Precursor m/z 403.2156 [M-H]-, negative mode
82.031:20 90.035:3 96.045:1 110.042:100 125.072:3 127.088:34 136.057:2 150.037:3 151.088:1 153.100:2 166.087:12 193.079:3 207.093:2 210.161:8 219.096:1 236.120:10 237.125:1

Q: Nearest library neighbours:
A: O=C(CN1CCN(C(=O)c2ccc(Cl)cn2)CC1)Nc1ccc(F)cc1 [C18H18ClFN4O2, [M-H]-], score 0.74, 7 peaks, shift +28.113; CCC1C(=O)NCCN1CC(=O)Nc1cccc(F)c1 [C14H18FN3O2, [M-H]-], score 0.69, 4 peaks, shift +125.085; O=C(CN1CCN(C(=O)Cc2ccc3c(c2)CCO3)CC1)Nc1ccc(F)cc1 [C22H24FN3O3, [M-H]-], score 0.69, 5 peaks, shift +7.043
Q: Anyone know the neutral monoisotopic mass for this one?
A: 404.2224
Q: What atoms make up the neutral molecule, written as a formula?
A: C21H29FN4O3
Q: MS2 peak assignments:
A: 166.087 C9H12NO2-; 127.088 C6H11N2O-; 110.042 C6H5FN-
Q: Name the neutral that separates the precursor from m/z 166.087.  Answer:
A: C12H16FN3O
Q: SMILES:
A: CCC(=O)N1CCCCC1C(=O)N1CCN(CC(=O)Nc2ccc(F)cc2)CC1
Q: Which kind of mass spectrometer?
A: Bruker timsTOF Pro 2
Q: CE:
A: 60 eV
Q: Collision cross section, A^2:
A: 191.2
